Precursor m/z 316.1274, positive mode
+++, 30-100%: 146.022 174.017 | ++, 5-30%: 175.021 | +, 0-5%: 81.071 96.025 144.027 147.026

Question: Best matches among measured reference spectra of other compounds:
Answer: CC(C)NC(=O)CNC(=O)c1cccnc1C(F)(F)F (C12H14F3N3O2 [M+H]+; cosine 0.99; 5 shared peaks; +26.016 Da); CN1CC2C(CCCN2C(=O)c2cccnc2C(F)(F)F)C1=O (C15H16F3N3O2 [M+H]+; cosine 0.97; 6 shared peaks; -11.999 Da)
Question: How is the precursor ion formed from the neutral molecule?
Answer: [M+H]+
Question: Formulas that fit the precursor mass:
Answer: C9H22FN5O2S2 (+0.7 ppm), C14H16F3N3O2 (+2.1 ppm), C9H17ClF3N7 (+4.8 ppm); 44 CHNOPSFCl formulas within 10 ppm
Question: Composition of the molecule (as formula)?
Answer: C14H16F3N3O2
Question: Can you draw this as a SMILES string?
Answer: NC(=O)C1CCCC(NC(=O)c2cccnc2C(F)(F)F)C1
Question: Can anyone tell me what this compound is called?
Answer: N-(3-carbamoylcyclohexyl)-2-(trifluoromethyl)pyridine-3-carboxamide
Question: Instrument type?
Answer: Bruker timsTOF Pro 2
Question: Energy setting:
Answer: 40 eV
Question: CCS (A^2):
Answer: 164.4
